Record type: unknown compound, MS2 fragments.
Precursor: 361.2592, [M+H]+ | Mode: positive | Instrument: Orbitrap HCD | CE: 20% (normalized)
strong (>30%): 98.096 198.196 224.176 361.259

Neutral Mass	360.2525
Precursor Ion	C20H33N4O2+
Fragments	224.176 C12H22N3O+, 198.196 C11H24N3+, 98.096 C6H12N+
Formula	C20H32N4O2
Rdbe	7
Groups	methoxy, tertiary amine, urea, benzene ring, piperidine
Smiles	C1CC(NC(=O)Nc2cccc(COC)c2)CCN1C1CCN(C)CC1
